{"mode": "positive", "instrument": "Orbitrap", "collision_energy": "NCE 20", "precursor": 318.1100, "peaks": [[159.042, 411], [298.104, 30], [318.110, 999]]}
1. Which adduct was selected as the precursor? [M+H]+
2. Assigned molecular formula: C18H14F3NO
3. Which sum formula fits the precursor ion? C18H15F3NO+
4. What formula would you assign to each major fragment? 298.104 C18H14F2NO+, 159.042 C8H6F3+
5. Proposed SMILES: c1cccc2c1c(C)cc(=O)n2Cc1cccc(C(F)(F)F)c1
